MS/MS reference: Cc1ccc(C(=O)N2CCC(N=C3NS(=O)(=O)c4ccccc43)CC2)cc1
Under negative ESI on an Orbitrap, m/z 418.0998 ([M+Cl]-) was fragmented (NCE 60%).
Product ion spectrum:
* 181.008|1.00 = C7H5N2O2S-
* 134.061|0.37 = C8H8NO-
* 102.035|0.33 = C7H4N-
* 382.126|0.31
* 180.013|0.16 = C8H6NO2S-
* 117.046|0.10 = C7H5N2-
* 171.093|0.10 = C11H11N2-
* 143.061|0.10 = C9H7N2-
* 41.998|0.09 = CNO-
* 207.024|0.07
* 63.962|0.05 = O2S-
* 160.077|0.05 = C10H10NO-
* 235.055|0.05
* 242.131|0.05 = C14H16N3O-
* 68.050|0.04 = C4H6N-
* 52.019|0.03 = C3H2N-
